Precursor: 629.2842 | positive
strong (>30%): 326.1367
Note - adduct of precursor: [2M+Na]+
Monoisotopic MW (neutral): 303.1471
Which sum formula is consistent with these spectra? C17H21NO4
Instrument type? Bruker timsTOF Pro 2
Collision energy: 60 eV
Collision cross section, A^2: 230.1
